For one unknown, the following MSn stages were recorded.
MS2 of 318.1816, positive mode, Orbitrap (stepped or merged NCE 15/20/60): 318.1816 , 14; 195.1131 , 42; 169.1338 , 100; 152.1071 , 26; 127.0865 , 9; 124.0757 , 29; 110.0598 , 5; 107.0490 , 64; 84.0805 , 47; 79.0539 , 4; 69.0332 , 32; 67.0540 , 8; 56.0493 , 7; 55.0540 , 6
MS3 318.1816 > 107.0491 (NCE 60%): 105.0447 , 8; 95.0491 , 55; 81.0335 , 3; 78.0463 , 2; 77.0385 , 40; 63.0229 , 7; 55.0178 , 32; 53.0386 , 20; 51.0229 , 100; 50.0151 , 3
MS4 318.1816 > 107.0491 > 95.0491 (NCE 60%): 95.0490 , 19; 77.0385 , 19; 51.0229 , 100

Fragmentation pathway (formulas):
C17H24N3O3+ -(C10H17N3O2)-> C7H7O+ -(C)-> C6H7O+
1. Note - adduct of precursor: [M+H]+
2. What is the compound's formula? C17H23N3O3
3. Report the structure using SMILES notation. O=C(NCc1cccc(O)c1)NC1CCN(C(=O)C2CC2)CC1
